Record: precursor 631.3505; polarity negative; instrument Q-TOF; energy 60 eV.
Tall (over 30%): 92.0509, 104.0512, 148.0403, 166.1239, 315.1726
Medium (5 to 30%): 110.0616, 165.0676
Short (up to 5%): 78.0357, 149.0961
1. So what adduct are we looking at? [2M-H]-
2. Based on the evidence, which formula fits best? C18H24N2O3
3. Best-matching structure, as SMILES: CC(C)=CC1C(C(=O)NC(Cc2ccncc2)C(=O)O)C1(C)C
